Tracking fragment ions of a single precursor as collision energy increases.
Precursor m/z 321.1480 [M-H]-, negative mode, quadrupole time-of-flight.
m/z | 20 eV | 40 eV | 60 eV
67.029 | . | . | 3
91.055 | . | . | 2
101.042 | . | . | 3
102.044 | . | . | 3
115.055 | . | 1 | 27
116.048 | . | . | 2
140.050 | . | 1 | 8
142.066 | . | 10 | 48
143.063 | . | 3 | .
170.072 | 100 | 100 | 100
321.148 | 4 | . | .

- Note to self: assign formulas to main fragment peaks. 170.072 C10H8N3-
- Formula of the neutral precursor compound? C17H18N6O
- Deduced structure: O=C(NCCCn1ccnc1)Nc1ccc(-c2ccccc2)nn1
